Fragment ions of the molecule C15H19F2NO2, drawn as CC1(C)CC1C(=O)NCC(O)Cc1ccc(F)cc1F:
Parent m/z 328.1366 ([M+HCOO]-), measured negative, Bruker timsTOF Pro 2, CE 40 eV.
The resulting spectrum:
strong (>30%): 127.0372 [C7H5F2-] 154.0871 [C8H12NO2-]
medium (5-30%): 112.0777 [C6H10NO-] 148.0538
Collision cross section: 176.2
